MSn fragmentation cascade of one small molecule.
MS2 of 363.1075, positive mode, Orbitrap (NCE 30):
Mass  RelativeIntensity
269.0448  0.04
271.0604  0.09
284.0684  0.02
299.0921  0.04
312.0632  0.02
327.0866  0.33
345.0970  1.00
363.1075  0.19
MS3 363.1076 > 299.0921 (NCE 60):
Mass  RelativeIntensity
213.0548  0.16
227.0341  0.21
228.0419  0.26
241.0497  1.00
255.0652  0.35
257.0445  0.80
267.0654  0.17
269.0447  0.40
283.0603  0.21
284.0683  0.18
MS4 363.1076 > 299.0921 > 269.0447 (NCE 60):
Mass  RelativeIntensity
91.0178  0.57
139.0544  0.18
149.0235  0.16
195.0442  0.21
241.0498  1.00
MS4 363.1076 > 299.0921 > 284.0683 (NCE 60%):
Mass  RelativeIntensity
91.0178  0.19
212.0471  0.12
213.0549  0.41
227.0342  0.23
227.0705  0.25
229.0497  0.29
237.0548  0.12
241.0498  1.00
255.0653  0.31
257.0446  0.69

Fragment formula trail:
C18H19O8+ -(CH4O3)-> C17H15O5+ -(C2H6)-> C15H9O5+
C18H19O8+ -(CH4O3)-> C17H15O5+ -(CH3)-> C16H12O5+
1. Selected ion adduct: [M+H]+
2. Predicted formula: C18H18O8
3. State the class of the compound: 1-benzopyrans
4. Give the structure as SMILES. COc1cc(O)c(C(CO)C(O)CO)c2oc3cccc(O)c3c(=O)c12
5. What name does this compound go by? Secosterigmatocystin
